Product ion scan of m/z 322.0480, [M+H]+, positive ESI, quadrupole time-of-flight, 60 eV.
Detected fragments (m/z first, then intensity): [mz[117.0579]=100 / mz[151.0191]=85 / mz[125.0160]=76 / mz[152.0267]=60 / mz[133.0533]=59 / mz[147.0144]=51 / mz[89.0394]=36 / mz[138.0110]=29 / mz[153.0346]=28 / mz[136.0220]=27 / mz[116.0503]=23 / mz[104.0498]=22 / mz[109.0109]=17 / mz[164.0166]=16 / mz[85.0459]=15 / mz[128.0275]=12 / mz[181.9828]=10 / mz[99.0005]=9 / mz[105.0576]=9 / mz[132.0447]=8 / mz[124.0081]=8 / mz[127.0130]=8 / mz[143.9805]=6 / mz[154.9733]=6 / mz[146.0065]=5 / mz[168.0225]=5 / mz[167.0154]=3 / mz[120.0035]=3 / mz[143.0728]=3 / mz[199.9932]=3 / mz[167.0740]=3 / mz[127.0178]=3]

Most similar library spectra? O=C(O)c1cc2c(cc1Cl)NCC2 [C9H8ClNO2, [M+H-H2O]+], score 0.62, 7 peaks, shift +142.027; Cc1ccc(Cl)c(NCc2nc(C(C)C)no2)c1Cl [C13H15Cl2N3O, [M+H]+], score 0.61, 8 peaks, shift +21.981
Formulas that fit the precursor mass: C13H14ClF2NO2S (+1.7 ppm), C10H12ClF4NO4 (+5.1 ppm), C8H8F5N3O5 (+7.2 ppm); 85 CHNOPSFCl formulas within 10 ppm
Based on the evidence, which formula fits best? C13H14ClF2NO2S
What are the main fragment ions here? 152.0267 C8H7ClN+, 147.0144 C5H6FNOS+, 138.0110 C7H5ClN+
What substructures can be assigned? aniline nitrogen; sulfonamide; benzene ring; aryl chloride
Best-matching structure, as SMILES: O=S(=O)(CC1CC(F)(F)C1)N1CCc2cc(Cl)ccc21
Identified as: 5-chloro-1-[(3,3-difluorocyclobutyl)methanesulfonyl]-2,3-dihydro-1H-indole
